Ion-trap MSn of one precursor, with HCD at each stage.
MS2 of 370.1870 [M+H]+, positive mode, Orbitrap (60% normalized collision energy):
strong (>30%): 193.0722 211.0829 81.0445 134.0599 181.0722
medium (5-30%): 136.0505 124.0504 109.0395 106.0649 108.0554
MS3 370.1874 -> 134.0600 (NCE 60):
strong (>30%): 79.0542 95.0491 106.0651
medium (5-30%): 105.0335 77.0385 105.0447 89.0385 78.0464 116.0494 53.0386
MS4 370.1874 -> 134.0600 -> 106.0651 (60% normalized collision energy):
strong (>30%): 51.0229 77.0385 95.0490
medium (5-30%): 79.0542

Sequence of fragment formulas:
C19H24N5O3+ -(C11H16N4O2)-> C8H8NO+ -(CO)-> C7H8N+
1. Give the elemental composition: C19H23N5O3
2. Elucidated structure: CCC(C)c1ccc(NC(=O)Cn2cnc3c2c(=O)n(C)c(=O)n3C)cc1
